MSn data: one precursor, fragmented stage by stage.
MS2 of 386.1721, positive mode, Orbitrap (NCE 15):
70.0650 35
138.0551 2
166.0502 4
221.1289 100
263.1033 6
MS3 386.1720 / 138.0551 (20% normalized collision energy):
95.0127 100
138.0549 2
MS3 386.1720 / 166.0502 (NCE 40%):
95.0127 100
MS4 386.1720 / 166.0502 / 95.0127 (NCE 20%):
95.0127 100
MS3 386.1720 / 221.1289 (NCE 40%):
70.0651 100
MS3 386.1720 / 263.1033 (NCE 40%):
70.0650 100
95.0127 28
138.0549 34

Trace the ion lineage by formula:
C20H24N3O5+, minus C13H16N2O3 gives C7H8NO2+
C20H24N3O5+, minus C12H16N2O2 gives C8H8NO3+, minus C3H5NO gives C5H3O2+
C20H24N3O5+, minus C8H7NO3 gives C12H17N2O2+
C20H24N3O5+, minus C7H9NO gives C13H15N2O4+
Q: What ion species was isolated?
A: [M+H]+
Q: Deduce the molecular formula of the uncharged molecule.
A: C20H23N3O5
Q: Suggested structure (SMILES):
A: COc1ccc(NC(=O)C2CCCN2C(=O)C(C)NC(=O)c2ccco2)cc1
